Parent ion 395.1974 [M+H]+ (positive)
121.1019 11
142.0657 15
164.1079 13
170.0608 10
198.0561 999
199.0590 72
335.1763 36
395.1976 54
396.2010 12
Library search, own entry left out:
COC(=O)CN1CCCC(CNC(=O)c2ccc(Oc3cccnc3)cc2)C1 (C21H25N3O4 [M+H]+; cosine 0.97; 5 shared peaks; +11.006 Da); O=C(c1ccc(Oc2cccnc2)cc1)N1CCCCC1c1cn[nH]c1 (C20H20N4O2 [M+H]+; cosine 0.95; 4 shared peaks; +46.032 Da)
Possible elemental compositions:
C19H33F2O2PS (-1.4 ppm), C23H26N2O4 (+2.2 ppm), C14H25F3N8S (+6.7 ppm); 90 CHNOPSFCl formulas within 10 ppm
Formula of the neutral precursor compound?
C23H26N2O4
How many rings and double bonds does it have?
12
Anyone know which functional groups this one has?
ester, amide, methoxy, benzene ring, pyridine, piperidine
Report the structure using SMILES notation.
C12CCN(C(=O)c3ccc(Oc4cccnc4)cc3)CC1CCC(C(=O)OC)C2
Instrument:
Bruker timsTOF Pro 2
CE:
40 eV
Collision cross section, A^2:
205.5
